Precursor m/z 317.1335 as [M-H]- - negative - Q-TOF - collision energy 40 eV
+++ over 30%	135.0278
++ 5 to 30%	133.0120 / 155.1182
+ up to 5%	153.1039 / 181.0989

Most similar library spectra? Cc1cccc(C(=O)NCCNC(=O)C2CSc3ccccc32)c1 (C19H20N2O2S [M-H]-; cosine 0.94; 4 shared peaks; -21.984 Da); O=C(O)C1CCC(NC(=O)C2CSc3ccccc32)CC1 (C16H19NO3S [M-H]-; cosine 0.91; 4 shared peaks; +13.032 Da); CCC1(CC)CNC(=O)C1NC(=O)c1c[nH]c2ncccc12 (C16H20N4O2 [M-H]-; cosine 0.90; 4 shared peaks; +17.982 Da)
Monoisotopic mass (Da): 318.1402
MolecularFormula: C17H22N2O2S
Which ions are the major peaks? 155.1182 C8H15N2O-, 153.1039 C8H13N2O-, 135.0278 C8H7S-, 133.0120 C8H5S-
functional_groups: amide; thioether; benzene ring
Report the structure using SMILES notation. CNC(=O)C1CCCCC1NC(=O)C1CSc2ccccc21
